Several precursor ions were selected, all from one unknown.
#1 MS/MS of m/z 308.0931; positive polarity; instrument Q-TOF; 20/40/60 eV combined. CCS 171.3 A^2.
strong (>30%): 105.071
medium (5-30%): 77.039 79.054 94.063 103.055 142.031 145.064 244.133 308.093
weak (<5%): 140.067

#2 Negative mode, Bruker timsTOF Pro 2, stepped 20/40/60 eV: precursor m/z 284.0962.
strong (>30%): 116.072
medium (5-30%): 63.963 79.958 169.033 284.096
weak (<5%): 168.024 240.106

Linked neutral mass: 285.1039 from 308.0931 as [M+Na]+, 285.1035 from 284.0962 as [M-H]-
Question: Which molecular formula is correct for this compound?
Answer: C13H19NO4S
Question: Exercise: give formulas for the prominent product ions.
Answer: from the [M-H]- precursor, 169.033 C8H9O2S-; 116.072 C5H10NO2-; 79.958 O3S-; 63.963 O2S-
Question: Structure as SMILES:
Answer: CCCN(CC(=O)O)S(=O)(=O)Cc1ccc(C)cc1
